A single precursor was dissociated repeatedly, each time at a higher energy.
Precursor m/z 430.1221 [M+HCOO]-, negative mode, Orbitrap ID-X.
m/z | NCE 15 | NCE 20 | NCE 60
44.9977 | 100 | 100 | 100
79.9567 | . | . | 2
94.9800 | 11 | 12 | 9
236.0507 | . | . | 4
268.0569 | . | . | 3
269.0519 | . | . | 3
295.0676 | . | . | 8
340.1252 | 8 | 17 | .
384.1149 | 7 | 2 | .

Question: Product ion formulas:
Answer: 340.1252 C19H16F2N3O-, 44.9977 CHO2-
Question: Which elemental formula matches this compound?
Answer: C20H17F2N3O3
Question: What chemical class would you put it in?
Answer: Quinolines and derivatives / Phenylquinolines
Question: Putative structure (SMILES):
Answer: O=C(O)c1cn(-c2ccc(F)cc2)c2cc(N3CCNCC3)c(F)cc2c1=O
Question: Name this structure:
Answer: Sarafloxacin
